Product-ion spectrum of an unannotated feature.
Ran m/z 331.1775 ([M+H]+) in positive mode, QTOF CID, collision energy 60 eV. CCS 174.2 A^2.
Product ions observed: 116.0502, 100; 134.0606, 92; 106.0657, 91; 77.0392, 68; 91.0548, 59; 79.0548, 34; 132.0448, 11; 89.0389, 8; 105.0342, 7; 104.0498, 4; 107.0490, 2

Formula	C17H22N4O3
Smiles	CNc1ccccc1C(=O)N1CCOC(c2nnc(C(C)C)o2)C1
